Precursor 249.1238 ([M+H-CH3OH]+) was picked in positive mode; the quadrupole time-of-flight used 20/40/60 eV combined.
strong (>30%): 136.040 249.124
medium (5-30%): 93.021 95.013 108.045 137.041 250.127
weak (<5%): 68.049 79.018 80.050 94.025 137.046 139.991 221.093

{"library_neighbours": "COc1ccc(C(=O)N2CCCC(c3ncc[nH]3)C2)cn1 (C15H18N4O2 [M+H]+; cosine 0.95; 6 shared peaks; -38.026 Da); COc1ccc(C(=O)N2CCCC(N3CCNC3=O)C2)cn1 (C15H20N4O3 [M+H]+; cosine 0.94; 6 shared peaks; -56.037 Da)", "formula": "C14H20N2O4", "precursor_ion": "C13H17N2O3+", "smiles": "COCCC1COCCN1C(=O)c1ccc(OC)nc1", "name": "3-(2-methoxyethyl)-4-(6-methoxypyridine-3-carbonyl)morpholine"}
